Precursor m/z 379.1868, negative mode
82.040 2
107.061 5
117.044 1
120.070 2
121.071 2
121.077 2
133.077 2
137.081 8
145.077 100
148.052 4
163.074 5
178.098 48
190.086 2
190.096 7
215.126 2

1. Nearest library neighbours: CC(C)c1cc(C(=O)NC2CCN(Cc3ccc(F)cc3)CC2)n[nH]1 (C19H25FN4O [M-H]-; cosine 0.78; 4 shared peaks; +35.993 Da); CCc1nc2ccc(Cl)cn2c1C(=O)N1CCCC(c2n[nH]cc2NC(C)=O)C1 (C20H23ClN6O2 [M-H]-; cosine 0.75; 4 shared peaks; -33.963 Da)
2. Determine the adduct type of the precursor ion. [M-H]-
3. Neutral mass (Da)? 380.1961
4. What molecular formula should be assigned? C20H24N6O2
5. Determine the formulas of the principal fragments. 178.098 C9H12N3O-; 148.052 C7H6N3O-; 145.077 C9H9N2-; 137.081 C6H9N4-
6. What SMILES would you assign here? CCc1cn2c(C(=O)N3CCC(C4CC4)C3c3n[nH]c(=O)n3C)cccc2n1
7. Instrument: Bruker timsTOF Pro 2
8. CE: 40 eV
9. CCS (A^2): 196.9
